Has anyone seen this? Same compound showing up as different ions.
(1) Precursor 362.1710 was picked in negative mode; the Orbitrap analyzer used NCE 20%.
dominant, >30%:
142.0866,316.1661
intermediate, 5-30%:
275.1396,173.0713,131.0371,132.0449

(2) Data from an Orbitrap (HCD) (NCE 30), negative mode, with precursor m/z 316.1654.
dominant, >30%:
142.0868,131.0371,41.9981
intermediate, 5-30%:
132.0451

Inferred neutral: 317.1728 from 362.1710 as [M+HCOO]-; 317.1727 from 316.1654 as [M-H]-
Best-fit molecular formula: C17H23N3O3. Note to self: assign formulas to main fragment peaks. from the [M+HCOO]- precursor, 316.1661 C17H22N3O3-; 173.0713 C10H9N2O-; 142.0866 C7H12NO2-. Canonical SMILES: Cc1noc(-c2ccccc2)c1NC(=O)NC(C)(C)C(C)(C)O.
